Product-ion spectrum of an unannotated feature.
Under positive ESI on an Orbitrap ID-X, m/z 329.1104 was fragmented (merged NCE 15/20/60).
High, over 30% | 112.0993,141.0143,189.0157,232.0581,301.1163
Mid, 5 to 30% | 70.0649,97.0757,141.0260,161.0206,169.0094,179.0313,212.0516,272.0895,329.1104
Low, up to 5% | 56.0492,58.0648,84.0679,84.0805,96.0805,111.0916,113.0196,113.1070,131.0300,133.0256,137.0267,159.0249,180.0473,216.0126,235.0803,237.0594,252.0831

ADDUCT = [M+H]+
NEUTRAL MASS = 328.1035
PRECURSOR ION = C15H16F3N2O3+
NEUTRAL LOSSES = CO (carbon monoxide) to 301.1163
FORMULA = C15H15F3N2O3
SMILES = O=C(c1cc(O)ccc1C(F)(F)F)N1CCN(C2CC2)C(=O)C1
